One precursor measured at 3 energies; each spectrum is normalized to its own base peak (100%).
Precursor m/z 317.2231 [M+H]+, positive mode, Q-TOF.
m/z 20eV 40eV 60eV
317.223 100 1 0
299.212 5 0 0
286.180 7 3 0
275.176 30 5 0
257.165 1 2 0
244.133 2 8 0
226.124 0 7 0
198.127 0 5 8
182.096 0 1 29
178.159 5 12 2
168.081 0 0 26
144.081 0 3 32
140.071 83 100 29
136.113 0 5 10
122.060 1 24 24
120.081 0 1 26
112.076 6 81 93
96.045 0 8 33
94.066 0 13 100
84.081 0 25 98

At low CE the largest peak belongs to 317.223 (C19H29N2O2+); by high CE, 94.066 (C6H8N+) is largest.
Q: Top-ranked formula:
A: C19H28N2O2
Q: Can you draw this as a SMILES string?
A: CC(C)c1cccc(C(C)C)c1NC(=O)C1CCN(C)C(=O)C1
